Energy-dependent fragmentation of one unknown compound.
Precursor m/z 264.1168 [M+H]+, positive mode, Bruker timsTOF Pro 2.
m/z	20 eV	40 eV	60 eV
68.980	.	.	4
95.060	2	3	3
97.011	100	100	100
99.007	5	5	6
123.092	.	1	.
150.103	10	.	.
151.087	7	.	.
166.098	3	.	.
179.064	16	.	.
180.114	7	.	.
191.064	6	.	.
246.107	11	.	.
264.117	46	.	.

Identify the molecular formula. C13H17N3OS. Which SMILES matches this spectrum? Cn1ccnc1C1OCCC1NCc1cccs1.
